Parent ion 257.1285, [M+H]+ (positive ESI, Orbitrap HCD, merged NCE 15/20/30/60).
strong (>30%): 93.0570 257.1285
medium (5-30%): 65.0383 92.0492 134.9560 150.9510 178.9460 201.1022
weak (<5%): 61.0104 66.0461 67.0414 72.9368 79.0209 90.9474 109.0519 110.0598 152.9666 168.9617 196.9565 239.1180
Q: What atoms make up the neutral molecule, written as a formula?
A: C15H16N2O2
Q: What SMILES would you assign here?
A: n1cccc(COc2cccc(NC(=O)CC)c2)c1
